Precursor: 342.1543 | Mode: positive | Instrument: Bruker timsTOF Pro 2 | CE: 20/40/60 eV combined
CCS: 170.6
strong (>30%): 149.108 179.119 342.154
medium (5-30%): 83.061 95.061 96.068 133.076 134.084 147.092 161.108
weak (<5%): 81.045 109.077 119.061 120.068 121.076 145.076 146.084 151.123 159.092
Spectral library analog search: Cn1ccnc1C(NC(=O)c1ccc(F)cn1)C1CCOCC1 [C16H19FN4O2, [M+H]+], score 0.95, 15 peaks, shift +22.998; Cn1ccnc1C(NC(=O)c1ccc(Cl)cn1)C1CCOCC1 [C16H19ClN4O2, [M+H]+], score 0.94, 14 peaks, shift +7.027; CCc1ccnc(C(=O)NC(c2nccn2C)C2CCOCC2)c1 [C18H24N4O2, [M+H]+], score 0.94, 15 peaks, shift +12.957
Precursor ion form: [M+H]+
Formula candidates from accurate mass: C12H19F4N5O2 (-1.4 ppm), C15H18F3N5O (+2.0 ppm), C9H21ClFN9O2 (-6.0 ppm); 43 CHNOPSFCl formulas within 10 ppm
What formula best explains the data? C15H18F3N5O
Write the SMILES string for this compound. Cn1ccnc1C(Nc1nccc(C(F)(F)F)n1)C1CCOCC1
